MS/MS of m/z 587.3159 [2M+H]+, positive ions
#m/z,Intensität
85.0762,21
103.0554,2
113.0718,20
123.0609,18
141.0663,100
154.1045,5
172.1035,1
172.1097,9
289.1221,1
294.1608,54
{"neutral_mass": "293.1540", "formula": "C15H20FN3O2", "precursor_ion": "C30H41F2N6O4+", "fragments": "294.1608 C15H21FN3O2+, 141.0663 C6H9N2O2+, 123.0609 C8H8F+, 113.0718 C5H9N2O+, 85.0762 C4H9N2+", "smiles": "CC(c1ccccc1F)N(C)C(=O)CN1CCNCC1=O", "instrument": "Bruker timsTOF Pro 2", "collision_energy": "stepped 20/40/60 eV", "ccs": "240.6"}
